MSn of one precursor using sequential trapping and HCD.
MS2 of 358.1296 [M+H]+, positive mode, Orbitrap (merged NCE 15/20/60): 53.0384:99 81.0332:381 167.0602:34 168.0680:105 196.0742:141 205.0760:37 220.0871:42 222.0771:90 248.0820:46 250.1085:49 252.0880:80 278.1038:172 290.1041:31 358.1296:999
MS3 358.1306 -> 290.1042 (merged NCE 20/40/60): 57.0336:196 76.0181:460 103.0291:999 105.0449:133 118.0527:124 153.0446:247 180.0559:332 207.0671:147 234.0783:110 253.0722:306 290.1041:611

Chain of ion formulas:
C20H16N5O2+ -(C4H4O)-> C16H12N5O+
1. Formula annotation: C20H15N5O2
2. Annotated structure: n1(Cc2ccco2)ncc2c(C(=O)NCC#C)cc(-c3cccnc3)nc21
